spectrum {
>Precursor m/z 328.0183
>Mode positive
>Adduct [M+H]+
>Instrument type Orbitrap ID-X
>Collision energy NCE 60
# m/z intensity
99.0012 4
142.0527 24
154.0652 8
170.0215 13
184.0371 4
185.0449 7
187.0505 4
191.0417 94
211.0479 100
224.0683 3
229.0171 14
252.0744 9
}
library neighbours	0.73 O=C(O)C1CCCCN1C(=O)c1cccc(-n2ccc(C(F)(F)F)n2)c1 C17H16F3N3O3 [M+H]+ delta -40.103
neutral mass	327.0112
formula	C13H8F3N3S2
smiles	Cc1nnc(Sc2ccnc3cc(C(F)(F)F)ccc23)s1
